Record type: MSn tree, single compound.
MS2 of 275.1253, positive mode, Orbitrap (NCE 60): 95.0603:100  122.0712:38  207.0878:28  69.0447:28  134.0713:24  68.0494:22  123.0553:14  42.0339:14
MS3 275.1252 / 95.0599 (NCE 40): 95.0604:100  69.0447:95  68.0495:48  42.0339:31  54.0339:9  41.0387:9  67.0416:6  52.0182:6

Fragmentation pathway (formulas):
C12H15N6O2+, minus C7H8N4O2 gives C5H7N2+
Question: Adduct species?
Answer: [M+H]+
Question: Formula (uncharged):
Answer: C12H14N6O2
Question: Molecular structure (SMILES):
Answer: Cn1c(=O)c2c(ncn2CCn2cccn2)n(C)c1=O
